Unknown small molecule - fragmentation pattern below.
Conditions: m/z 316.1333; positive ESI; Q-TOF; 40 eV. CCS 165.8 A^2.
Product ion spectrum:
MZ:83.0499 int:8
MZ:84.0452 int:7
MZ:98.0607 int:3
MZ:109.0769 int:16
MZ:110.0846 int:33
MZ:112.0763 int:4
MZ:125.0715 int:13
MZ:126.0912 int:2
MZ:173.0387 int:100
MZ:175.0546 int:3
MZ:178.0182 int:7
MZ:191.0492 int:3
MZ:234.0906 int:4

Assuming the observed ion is [M+H]+, M is 316.1333 - 1.0073 = 315.1260 Da.
Candidates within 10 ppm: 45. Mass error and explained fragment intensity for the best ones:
C12H19FN5O2P -0.1 ppm, 100%
C13H21N3O4S +2.4 ppm, 100%
C17H13N7 +8.8 ppm, 97%
Parsimony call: C13H21N3O4S (+2.4 ppm, RDBE 5) beats C12H19FN5O2P, which covers the fragments equally but needs more heteroatom kinds.
Main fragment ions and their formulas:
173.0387 C6H9N2O2S+, loss of C7H13NO2
110.0846 C6H10N2+, loss of C7H12NO4S
109.0769 C6H9N2+, loss of C7H13NO4S
84.0452 C4H6NO+, loss of C9H16N2O3S
83.0499 C5H7O+, loss of C8H15N3O3S
Fragment-to-structure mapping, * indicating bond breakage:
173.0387 *S(=O)(=O)c1c(C)nn(C)c1C
110.0846 *c1c(C)nn(C)c1C
109.0769 *c1c(C)nn(C)c1C
83.0499 *CC1(*)CCOC1
Pretty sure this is C1CC2(COCCN2S(=O)(=O)c2c(C)nn(C)c2C)CO1 - formula checks out as C13H21N3O4S.
